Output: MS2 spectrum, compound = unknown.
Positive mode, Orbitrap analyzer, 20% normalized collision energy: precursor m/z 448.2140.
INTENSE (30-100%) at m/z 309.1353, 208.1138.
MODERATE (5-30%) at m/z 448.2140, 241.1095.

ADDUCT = [M+H]+
FORMULA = C25H26FN5O2
SMILES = Cc1ccc(-n2cc3c(C)nn(CCCC(=O)NCCc4ccc(F)cc4)c(=O)c3n2)cc1
NAME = K-Ras-PDEdelta-IN-1
